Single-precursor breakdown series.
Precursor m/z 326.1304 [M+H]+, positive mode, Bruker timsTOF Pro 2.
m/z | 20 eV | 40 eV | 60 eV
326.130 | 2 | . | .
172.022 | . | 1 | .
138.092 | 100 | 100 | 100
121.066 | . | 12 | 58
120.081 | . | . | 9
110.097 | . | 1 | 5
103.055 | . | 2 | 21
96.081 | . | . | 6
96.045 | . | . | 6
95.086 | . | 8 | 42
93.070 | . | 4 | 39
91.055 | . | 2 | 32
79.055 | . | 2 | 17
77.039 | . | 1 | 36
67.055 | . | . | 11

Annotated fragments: 103.055 C8H7+, 95.086 C7H11+, 93.070 C7H9+, 91.055 C7H7+, 79.055 C6H7+, 77.039 C6H5+, 67.055 C5H7+. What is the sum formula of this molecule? C15H17F2N3O3. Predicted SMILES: FC(F)Oc1ccc(C(=O)NC23CCCCC2NC(=O)C3)cn1.
